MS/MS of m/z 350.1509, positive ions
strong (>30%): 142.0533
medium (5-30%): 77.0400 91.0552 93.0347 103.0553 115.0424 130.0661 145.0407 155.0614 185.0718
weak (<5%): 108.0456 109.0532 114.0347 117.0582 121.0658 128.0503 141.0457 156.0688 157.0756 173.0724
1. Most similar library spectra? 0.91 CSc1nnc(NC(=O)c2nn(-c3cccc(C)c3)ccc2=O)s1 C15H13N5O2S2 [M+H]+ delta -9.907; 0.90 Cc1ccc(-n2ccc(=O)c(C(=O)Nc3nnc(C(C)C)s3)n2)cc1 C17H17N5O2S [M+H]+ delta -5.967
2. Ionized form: [M+H]+
3. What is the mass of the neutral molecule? 349.1426
4. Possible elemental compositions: C20H19N3O3 (+2.8 ppm), C18H16FN7 (-4.3 ppm), C13H24N3O6P (+9.6 ppm); 64 CHNOPSFCl formulas within 10 ppm
5. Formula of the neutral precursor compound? C20H19N3O3
6. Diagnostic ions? 77.0400 = phenyl
7. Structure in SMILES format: CCOc1ccc(NC(=O)c2nn(-c3ccc(C)cc3)ccc2=O)cc1
8. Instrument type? Bruker timsTOF Pro 2
9. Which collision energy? 60 eV
10. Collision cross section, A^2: 191.3
